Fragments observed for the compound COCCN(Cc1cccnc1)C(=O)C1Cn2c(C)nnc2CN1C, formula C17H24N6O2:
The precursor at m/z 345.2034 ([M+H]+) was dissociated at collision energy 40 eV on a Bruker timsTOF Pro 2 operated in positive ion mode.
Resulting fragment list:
intense | 151.0985
moderate | 92.0495, 110.0717, 125.0828
faint | 82.0653, 84.0558, 123.0922, 179.0932
Collision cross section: 177.1
